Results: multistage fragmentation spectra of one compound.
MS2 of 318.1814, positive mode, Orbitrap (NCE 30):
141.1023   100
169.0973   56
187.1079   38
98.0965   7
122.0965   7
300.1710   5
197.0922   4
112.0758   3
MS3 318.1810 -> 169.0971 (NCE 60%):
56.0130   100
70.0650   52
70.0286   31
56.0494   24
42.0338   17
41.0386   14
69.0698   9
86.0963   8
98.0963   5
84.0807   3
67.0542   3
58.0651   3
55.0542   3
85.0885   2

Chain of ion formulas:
C17H24N3O3+ -(C9H11NO)-> C8H13N2O2+
{"adduct": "[M+H]+", "formula": "C17H23N3O3", "smiles": "C(C)C1(CC)NC(=O)N(CC(=O)Nc2cc(C)cc(C)c2)C1=O"}
